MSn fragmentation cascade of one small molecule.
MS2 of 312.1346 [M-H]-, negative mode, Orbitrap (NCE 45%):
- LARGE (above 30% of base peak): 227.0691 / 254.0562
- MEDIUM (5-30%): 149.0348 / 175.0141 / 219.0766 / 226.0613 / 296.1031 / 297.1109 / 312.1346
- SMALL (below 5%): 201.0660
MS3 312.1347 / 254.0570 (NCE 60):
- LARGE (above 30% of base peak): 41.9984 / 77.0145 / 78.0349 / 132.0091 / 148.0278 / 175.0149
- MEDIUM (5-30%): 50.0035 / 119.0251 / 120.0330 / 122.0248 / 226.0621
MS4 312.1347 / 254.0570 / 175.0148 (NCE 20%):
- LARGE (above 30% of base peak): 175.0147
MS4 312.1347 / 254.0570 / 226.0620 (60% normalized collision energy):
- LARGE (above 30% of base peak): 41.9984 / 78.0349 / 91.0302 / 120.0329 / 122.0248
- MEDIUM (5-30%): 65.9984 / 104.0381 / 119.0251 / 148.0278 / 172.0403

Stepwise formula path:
C17H18N3O3-, minus C4H10 gives C13H8N3O3-, minus CO gives C12H8N3O2-
- What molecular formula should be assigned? C17H19N3O3
- Which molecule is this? N-[4-(isobutyrylamino)-3-methoxyphenyl]nicotinamide
- Deduced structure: COc1cc(NC(=O)c2cccnc2)ccc1NC(=O)C(C)C
